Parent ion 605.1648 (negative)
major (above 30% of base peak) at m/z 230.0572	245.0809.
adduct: [M+Cl]-
formula: C26H34O14
precursor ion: C26H34ClO14-
class: Organic oxygen compounds > Organooxygen compounds
smiles: COc1cc(OC2OC(COC3OC(CO)C(O)C(O)C3O)C(O)C(O)C2O)c2c(O)c(C(C)=O)c(C)cc2c1
name: Torachrysone gentiobioside
reported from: Senna tora
instrument: Orbitrap ID-X
collision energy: NCE 15/20/60 merged
